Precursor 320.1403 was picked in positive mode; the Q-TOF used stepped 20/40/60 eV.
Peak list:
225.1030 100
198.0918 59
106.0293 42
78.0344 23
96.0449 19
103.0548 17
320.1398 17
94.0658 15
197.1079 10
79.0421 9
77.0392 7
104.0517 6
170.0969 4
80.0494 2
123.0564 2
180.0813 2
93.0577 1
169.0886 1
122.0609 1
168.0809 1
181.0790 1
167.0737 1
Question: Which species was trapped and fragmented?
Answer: [M+H]+
Question: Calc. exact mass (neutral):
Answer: 319.1321
Question: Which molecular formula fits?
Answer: C19H17N3O2
Question: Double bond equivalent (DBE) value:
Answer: 13
Question: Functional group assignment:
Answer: amide; benzene ring; pyridine
Question: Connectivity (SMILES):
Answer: O=C(NC(Cn1ccccc1=O)c1ccccc1)c1ccncc1
Question: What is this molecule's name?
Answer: N-[2-(2-oxo-1,2-dihydropyridin-1-yl)-1-phenylethyl]pyridine-4-carboxamide
